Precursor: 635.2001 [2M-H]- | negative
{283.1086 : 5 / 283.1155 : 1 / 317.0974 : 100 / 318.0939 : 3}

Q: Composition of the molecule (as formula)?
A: C16H18N2O3S
Q: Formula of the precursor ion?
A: C32H35N4O6S2-
Q: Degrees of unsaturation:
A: 9
Q: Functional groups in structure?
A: amide; phenol; benzene ring; thiazole
Q: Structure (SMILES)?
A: CN(Cc1nc2c(s1)CCCC2)C(=O)c1cc(O)cc(O)c1
Q: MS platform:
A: Bruker timsTOF Pro 2
Q: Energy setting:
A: 20 eV
Q: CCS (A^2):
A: 241.3
